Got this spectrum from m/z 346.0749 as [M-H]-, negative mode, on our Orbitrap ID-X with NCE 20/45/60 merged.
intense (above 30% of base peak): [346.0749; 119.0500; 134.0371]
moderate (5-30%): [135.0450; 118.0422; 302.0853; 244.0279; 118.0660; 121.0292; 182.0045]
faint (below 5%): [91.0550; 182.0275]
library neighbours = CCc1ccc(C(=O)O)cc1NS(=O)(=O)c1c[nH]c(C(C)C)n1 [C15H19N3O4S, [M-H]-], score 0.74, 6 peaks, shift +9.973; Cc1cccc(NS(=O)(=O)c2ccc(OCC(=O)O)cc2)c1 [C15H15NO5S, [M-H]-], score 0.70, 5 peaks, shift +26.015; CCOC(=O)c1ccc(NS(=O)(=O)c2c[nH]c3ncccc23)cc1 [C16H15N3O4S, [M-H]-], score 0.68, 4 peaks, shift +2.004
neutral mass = 347.0827
formula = C17H17NO5S
neutral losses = CO2 (carbon dioxide) to 302.0853
smiles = O=C(O)c1cccc(CCNS(=O)(=O)c2ccc3c(c2)CCO3)c1
